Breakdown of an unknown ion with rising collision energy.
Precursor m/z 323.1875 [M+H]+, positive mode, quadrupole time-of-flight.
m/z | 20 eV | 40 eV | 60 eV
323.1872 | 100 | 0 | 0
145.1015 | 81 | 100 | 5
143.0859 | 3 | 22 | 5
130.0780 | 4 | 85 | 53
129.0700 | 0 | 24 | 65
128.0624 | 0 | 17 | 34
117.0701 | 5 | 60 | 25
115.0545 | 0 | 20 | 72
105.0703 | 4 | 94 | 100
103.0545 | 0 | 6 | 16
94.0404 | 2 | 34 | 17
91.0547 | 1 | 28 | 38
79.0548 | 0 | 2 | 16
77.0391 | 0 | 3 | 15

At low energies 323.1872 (C19H23N4O+) dominates the spectrum; 105.0703 (C8H9+) does so at high energies.
Formula	C19H22N4O
Name	3-amino-N-cyclopropyl-N-[3-(2-methylphenyl)cyclobutyl]pyrazine-2-carboxamide
Smiles	Cc1ccccc1C1CC(N(C(=O)c2nccnc2N)C2CC2)C1
